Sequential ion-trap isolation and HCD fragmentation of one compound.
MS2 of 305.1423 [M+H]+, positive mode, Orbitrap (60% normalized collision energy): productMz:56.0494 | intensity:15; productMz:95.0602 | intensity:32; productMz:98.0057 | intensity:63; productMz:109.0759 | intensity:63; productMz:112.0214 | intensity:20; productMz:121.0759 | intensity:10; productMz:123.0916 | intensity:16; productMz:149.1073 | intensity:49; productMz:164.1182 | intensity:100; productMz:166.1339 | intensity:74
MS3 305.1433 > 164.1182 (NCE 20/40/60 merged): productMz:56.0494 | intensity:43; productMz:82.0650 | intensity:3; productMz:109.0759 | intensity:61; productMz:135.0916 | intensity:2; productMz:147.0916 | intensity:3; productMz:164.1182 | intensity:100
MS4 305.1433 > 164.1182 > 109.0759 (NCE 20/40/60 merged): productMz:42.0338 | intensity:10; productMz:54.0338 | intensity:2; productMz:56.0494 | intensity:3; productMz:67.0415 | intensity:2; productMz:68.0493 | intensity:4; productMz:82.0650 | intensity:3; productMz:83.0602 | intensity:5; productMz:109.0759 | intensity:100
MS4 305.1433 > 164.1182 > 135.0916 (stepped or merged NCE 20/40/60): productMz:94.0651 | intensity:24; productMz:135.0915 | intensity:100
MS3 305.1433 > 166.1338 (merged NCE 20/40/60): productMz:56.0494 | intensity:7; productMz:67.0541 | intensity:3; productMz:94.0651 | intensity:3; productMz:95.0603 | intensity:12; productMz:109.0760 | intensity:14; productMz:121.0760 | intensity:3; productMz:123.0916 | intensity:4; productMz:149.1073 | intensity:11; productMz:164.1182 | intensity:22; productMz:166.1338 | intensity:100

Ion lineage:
C15H21N4OS+ -(C6H7NOS)-> C9H14N3+ -(C3H5N)-> C6H9N2+
C15H21N4OS+ -(C6H7NOS)-> C9H14N3+ -(CH3N)-> C8H11N2+
C15H21N4OS+ -(C6H5NOS)-> C9H16N3+
Question: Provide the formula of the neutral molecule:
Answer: C15H20N4OS
Question: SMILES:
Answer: C1CN(C(=O)CCc2cncs2)CCC1c1cc(C)[nH]n1
